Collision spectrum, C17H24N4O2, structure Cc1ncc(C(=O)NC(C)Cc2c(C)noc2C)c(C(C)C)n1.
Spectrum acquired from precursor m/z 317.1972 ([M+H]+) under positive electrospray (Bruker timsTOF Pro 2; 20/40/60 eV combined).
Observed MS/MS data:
80.051 (3, C5H6N+), 81.060 (3), 94.066 (7, C6H8N+), 96.082 (8, C6H10N+), 118.066 (3, C8H8N+), 121.077 (5, C7H9N2+), 135.093 (5, C8H11N2+), 138.092 (9, C8H12NO+), 145.077 (8, C9H9N2+), 163.088 (62, C9H11N2O+), 317.198 (100, C17H25N4O2+)
CCS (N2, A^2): 174.1
